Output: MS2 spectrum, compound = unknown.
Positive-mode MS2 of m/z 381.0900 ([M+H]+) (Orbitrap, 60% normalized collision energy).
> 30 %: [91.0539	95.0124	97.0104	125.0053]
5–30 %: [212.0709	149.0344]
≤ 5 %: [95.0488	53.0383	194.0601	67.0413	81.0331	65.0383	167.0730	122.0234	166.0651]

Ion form [M+H]+; neutral M computed as 381.0900 - 1.0073 = 380.0827.
How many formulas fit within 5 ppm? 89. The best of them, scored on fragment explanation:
C10H14F2N8O4S +0.1 ppm, 100%
C20H16N2O4S -0.9 ppm, 100%
C11H18FN6O4PS -1.2 ppm, 100%
C15H17ClN6O2S +1.3 ppm, 100%
C14H17N6O3PS +1.8 ppm, 100%
Rather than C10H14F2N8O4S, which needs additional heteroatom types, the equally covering C20H16N2O4S is selected (-0.9 ppm, RDBE 14).
Fragment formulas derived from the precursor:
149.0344 C7H5N2O2+, loss of C13H12O2S
125.0053 C6H5OS+, loss of C14H12N2O3
97.0104 C5H5S+, loss of C15H12N2O4
91.0539 C7H7+, loss of C13H10N2O4S; benzyl/tropylium
All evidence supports C20H16N2O4S with the connectivity O=S(=O)(c1ccccc1)c1nc(-c2ccco2)oc1NCc1ccccc1.
